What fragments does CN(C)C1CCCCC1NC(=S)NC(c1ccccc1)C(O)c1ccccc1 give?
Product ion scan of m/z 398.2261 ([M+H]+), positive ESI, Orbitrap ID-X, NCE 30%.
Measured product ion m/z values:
#m/z	Abundance
98.0960	24
126.1273	31
143.1538	100
157.0790	71
169.1334	17
185.1102	85
335.1573	87
353.1676	69
398.2276	21
